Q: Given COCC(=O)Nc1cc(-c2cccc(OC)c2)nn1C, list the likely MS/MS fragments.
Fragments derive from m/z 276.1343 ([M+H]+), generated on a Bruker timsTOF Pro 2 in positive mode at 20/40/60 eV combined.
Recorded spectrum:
77.0386 3 C6H5+
117.0580 3
118.0640 3
145.0763 11 C9H9N2+
146.0679 8
157.0759 3 C10H9N2+
159.0894 5
160.0775 6
161.0956 7
172.0810 7
173.0716 6 C10H9N2O+
173.0952 19
187.0873 10 C11H11N2O+
188.0954 17 C11H12N2O+
189.0924 9
201.0903 20
204.1134 13 C11H14N3O+
216.1138 82 C12H14N3O+
276.1345 100 C14H18N3O3+
